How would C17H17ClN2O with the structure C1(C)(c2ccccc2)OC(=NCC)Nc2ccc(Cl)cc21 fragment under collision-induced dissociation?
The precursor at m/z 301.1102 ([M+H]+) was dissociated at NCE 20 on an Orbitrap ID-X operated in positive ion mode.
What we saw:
x: [230.073, 301.110, 152.026, 46.065, 256.052]
y: [100, 10, 7, 4, 2]
